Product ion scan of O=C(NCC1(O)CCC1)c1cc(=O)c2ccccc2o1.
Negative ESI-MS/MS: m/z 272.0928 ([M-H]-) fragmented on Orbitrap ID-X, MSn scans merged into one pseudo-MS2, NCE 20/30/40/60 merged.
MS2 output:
m/z 41.998: 16; 93.035: 14; 98.061: 4; 101.040: 8; 126.056: 35; 135.045: 29; 145.030: 100; 272.093: 8
